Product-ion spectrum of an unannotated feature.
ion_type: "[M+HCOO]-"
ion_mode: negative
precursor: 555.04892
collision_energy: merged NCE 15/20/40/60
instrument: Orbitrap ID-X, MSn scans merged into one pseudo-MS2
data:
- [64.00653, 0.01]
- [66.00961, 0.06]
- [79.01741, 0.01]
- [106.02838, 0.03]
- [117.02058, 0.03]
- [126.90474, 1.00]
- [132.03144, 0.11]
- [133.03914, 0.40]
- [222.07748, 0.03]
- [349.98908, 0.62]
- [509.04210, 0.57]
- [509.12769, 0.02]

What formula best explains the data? C18H19IN6O4. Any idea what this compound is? Ib-meca. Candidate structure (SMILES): CNC(=O)C1OC(n2cnc3c(NCc4cccc(I)c4)ncnc32)C(O)C1O.
